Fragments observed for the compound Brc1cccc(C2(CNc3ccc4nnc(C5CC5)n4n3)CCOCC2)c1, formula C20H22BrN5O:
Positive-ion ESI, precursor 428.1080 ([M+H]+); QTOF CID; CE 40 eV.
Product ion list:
major: [161.083, 189.101, 428.109]
moderate: [160.075, 176.094]
minor: [145.052, 159.067, 168.965, 188.094]
Ion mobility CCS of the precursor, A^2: 192.0
